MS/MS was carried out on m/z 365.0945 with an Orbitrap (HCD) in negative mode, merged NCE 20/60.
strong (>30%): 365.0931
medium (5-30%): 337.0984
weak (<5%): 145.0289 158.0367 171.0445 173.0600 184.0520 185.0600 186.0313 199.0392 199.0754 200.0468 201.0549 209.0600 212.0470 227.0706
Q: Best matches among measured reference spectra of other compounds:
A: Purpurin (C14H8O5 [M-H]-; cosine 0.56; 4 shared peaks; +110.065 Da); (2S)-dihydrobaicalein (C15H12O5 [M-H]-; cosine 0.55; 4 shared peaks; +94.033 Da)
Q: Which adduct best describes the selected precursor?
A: [M-H]-
Q: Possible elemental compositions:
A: C17H20Cl2N4O (+1.0 ppm), C22H19ClO3 (-1.4 ppm), C8H18F4N8S2 (-3.9 ppm), C21H16F2N2S (+4.2 ppm); 66 CHNOPSFCl formulas within 5 ppm
Q: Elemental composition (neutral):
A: C22H19ClO3
Q: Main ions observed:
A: 337.0984 C21H18ClO2-, 199.0754 C13H11O2-, 184.0520 C12H8O2-, 173.0600 C11H9O2-, 171.0445 C11H7O2-
Q: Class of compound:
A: Benzenoids > Naphthalenes > Naphthoquinones
Q: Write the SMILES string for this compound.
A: O=C1C(=O)c2ccccc2C(O)=C1C1CCC(c2ccc(Cl)cc2)CC1
Q: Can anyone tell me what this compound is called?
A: Atovaquone
